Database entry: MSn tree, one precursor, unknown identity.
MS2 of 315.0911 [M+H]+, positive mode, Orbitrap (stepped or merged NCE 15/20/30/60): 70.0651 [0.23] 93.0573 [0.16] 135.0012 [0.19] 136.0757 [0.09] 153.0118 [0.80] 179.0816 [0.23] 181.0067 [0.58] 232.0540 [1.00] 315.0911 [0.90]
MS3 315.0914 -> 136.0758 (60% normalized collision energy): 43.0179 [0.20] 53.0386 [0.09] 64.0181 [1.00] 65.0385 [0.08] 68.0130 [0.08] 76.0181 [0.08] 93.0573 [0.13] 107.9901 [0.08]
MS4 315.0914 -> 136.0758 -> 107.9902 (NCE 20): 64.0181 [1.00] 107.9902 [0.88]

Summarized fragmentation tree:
C15H15N4O2S+ -(C7H5N3OS)-> C8H10NO+
formula: C15H14N4O2S
smiles: Cc1cc(C2CCCN2C(=O)c2nc3cccnc3s2)no1
